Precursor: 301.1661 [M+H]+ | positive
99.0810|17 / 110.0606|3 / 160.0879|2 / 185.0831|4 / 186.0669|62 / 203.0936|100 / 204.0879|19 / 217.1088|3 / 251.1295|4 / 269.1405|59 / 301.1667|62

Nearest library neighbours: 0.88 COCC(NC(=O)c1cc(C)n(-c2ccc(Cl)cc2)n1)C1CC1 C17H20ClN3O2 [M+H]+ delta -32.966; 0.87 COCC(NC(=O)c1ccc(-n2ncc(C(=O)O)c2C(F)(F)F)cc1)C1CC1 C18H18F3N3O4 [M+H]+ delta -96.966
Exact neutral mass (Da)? 300.1586
Possible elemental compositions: C16H20N4O2 (+0.7 ppm), C12H25FO7 (+1.3 ppm), C8H25ClN8S (-7.7 ppm), C10H25ClN4O4 (+8.0 ppm); 27 CHNOPSFCl formulas within 10 ppm
Elemental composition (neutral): C16H20N4O2
Predicted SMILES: c1ccc(-n2nc(C(=O)NC3(COC)CCC3)nc2C)cc1
Instrument: Bruker timsTOF Pro 2
Collision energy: 20 eV
CCS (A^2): 175.3
